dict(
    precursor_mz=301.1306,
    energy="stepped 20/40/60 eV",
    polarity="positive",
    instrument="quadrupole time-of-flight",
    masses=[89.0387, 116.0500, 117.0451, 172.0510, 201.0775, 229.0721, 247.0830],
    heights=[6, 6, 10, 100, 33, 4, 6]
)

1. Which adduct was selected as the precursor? [M+H]+
2. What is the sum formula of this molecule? C15H16N4O3
3. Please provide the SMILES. O=C(CNC(=O)c1cnn(-c2ccccc2)n1)OCC1CC1
